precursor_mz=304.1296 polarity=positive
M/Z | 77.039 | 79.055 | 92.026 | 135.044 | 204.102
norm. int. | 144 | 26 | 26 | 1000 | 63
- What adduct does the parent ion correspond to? [M+H]+
- what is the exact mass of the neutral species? 303.1219
- Give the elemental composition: C15H17N3O4
- Give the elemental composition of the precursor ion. C15H18N3O4+
- Structural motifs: amide; methoxy; benzene ring; pyrazole
- Assigned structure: COc1ccccc1C(=O)NC1COCC1Oc1cn[nH]c1
- Proposed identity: 2-methoxy-N-[(3S,4S)-4-(1H-pyrazol-4-yloxy)oxolan-3-yl]benzamide
- MS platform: Bruker timsTOF Pro 2
- Which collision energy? 40 eV
- CCS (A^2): 163.6
